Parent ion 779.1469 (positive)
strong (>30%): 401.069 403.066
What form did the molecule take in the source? [2M+Na]+
Which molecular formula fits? C18H16ClFN2O4
Instrument: Bruker timsTOF Pro 2
Energy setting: 20 eV
CCS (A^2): 267.4
